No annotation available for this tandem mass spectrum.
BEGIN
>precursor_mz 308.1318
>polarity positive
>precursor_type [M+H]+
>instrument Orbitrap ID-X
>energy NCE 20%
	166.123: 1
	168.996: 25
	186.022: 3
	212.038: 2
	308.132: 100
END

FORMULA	C16H21NO3S
GROUPS	amide, pyrrolidine, thiophene
SMILES	CC1CC2CCCCC2N1C(=O)c1scc2c1OCCO2
